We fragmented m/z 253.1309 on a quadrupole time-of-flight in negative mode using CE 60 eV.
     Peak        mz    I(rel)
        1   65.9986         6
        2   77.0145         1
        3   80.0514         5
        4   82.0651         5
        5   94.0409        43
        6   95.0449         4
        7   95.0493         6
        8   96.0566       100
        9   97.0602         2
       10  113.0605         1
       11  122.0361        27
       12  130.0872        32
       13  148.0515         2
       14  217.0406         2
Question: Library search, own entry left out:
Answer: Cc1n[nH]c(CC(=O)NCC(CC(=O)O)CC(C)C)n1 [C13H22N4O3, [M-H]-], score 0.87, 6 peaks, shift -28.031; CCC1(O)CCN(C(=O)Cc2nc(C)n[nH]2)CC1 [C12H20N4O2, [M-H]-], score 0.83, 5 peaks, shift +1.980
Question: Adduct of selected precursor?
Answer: [M-H]-
Question: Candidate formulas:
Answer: C11H18N4O3 (+1.1 ppm), C8H19FN4O4 (-3.4 ppm), C6H19ClN8O (+4.5 ppm), C9H23N2O4P (-5.4 ppm); 10 CHNOPSFCl formulas within 10 ppm
Question: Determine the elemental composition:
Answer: C11H18N4O3
Question: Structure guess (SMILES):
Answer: CCCCC(NC(=O)Cc1nc(C)n[nH]1)C(=O)O
Question: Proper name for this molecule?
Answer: 2-[2-(3-methyl-1H-1,2,4-triazol-5-yl)acetamido]hexanoic acid
